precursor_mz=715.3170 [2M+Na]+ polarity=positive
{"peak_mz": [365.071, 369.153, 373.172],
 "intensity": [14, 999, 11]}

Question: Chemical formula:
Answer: C17H22N4O4
Question: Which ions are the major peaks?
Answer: 369.153 C17H22N4NaO4+
Question: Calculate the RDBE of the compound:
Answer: 9
Question: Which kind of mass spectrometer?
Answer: Bruker timsTOF Pro 2
Question: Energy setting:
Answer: 40 eV
Question: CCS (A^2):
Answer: 261.2
